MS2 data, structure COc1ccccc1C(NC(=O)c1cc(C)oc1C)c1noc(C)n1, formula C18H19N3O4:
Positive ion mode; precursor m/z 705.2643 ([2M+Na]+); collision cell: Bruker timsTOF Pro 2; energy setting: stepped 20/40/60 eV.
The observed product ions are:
364.1276 | 1.00,
123.0445 | 0.13,
280.0946 | 0.03,
258.1130 | 0.02
CCS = 271.3
